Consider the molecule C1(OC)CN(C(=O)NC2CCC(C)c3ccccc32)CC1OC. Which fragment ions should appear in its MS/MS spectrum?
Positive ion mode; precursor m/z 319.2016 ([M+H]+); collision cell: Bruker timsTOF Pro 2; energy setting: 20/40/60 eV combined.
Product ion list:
319.202  13
175.108  35
158.082  46
145.102  100
132.102  25
130.078  10
117.070  30
115.055  9
105.070  12
100.076  6
100.040  27
91.055  18
